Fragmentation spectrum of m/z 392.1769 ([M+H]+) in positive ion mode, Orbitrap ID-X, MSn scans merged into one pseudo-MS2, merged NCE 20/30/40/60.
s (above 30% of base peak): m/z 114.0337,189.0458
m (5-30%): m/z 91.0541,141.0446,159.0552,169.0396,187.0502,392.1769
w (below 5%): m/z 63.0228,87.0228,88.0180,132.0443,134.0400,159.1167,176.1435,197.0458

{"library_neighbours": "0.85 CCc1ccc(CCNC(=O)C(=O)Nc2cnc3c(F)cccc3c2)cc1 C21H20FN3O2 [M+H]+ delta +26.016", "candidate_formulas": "C17H30ClN3O3S (0.0 ppm), C23H22FN3O2 (0.0 ppm), C16H30N3O4PS (+0.4 ppm), C13H20F3N9O2 (+1.1 ppm), C10H30ClN9OS2 (-1.8 ppm); 50 CHNOPSFCl formulas within 5 ppm", "formula": "C23H22FN3O2", "fragments": "189.0458 C10H6FN2O+, 187.0502 C10H7N2O2+, 169.0396 C10H5N2O+, 159.1167 C12H15+, 159.0552 C9H7N2O+, 141.0446 C9H5N2+, 132.0443 C8H6NO+, 91.0541 C7H7+", "smiles": "O=C(NCC1(c2ccccc2)CCCC1)C(=O)Nc1cnc2c(F)cccc2c1"}
